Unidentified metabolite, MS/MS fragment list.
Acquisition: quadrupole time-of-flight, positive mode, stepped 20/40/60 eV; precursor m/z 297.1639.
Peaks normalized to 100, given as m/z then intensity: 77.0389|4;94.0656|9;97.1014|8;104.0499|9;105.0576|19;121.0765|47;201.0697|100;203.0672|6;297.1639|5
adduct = [M+H]+
neutral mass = 296.1558
precursor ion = C15H25N2O2S+
fragments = 201.0697 C8H13N2O2S+, 121.0765 C7H9N2+, 105.0576 C7H7N+
diagnostic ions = 77.0389 = phenyl
formula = C15H24N2O2S
rdbe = 5
groups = aniline nitrogen, sulfonamide, benzene ring
smiles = Cc1ccc(NC2CCCCCC2)cc1NS(C)(=O)=O
